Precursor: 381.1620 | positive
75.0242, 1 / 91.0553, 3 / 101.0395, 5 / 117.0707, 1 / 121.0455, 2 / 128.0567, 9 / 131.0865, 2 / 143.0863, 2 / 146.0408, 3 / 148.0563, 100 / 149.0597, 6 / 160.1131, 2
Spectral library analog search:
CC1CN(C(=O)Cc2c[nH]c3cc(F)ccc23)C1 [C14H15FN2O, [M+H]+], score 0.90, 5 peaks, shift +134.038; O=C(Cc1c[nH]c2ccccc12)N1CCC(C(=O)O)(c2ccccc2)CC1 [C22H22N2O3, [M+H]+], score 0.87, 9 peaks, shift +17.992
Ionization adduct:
[M+H]+
neutral_monoisotopic_mass:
380.1536
Formulas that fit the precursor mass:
C24H25ClO2 (+1.1 ppm), C22H21FN2O3 (+2.9 ppm), C10H24N10O2S2 (+5.8 ppm), C17H30ClO5P (+7.3 ppm); 103 CHNOPSFCl formulas within 10 ppm
Composition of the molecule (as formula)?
C22H21FN2O3
Can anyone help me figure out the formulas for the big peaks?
148.0563 C9H7FN+, 146.0408 C9H5FN+
Which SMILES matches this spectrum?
O=C(Cc1c[nH]c2ccc(F)cc12)N1CCC(C(=O)O)(c2ccccc2)CC1
Give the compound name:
1-[2-(5-fluoro-1H-indol-3-yl)acetyl]-4-phenylpiperidine-4-carboxylic acid
Which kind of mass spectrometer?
Bruker timsTOF Pro 2
Which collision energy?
60 eV
CCS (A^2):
193.7
